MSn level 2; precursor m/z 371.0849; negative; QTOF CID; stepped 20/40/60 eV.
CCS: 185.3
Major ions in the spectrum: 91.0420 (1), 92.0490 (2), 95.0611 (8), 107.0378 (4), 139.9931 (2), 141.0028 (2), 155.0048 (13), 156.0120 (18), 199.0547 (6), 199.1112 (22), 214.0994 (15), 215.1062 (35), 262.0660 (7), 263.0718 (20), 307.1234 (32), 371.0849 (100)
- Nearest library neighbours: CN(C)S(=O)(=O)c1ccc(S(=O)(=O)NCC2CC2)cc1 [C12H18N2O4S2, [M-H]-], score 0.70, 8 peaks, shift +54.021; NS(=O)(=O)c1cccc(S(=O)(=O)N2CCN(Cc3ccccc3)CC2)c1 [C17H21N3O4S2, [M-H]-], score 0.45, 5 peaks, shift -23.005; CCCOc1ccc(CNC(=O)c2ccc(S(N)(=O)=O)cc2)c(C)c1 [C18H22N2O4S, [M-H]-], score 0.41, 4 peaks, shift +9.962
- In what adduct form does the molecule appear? [M-H]-
- Determine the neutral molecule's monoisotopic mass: 372.0926
- Empirical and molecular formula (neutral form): C14H20N4O4S2
- The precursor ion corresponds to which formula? C14H19N4O4S2-
- Label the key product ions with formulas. 262.0660 C12H12N3O2S-; 156.0120 C6H6NO2S-; 95.0611 C5H7N2-
- Best-matching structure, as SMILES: c1cc(S(=O)(=O)NCc2cn(C)nc2C)ccc1S(=O)(=O)N(C)C
- Identified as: N4-[(1,3-dimethyl-1H-pyrazol-4-yl)methyl]-N1,N1-dimethylbenzene-1,4-disulfonamide
